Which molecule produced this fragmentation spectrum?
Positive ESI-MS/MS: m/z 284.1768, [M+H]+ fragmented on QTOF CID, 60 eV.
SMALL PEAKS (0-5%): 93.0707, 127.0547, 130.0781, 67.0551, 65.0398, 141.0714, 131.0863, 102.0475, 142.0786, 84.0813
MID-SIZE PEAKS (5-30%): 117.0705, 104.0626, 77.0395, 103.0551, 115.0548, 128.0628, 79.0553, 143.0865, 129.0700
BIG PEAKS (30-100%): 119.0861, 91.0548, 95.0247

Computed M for [M+H]+: 284.1768 - 1.0073 = 283.1695
Tolerance 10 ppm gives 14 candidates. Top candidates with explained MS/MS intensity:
C14H22FN3O2 -0.3 ppm, 92%
C17H21N3O +3.7 ppm, 97%
C14H25N3OS -8.2 ppm, 87%
Fragment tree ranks C17H21N3O first (+3.7 ppm, RDBE 9).
Explained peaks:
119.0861 C9H11+, loss of C8H11N3O
117.0705 C9H9+, loss of C8H13N3O
104.0626 C8H8+, loss of C9H14N3O
103.0551 C8H7+, loss of C9H15N3O
95.0247 C4H3N2O+, loss of C13H19N
91.0548 C7H7+, loss of C10H15N3O
77.0395 C6H5+, loss of C11H17N3O; phenyl
Conclusion: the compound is O=C(NCC1(c2ccc(C)c(C)c2)CCC1)c1cc[nH]n1, formula C17H21N3O.
